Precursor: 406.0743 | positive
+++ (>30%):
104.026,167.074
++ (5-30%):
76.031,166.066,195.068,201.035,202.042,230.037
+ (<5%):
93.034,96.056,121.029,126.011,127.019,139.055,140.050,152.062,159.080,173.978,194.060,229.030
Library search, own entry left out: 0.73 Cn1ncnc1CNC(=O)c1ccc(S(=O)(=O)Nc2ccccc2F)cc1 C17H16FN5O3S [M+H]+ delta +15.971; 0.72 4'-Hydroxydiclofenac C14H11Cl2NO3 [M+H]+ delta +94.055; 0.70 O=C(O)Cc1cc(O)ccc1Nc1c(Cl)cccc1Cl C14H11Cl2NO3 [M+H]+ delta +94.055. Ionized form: [M+H]+. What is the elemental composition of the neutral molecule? C17H16ClN5O3S. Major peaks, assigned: 96.056 C4H6N3+, 76.031 C6H4+. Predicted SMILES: Cn1ncnc1CNC(=O)c1ccc(S(=O)(=O)Nc2ccccc2Cl)cc1. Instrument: Bruker timsTOF Pro 2. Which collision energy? 60 eV. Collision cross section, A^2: 199.3.
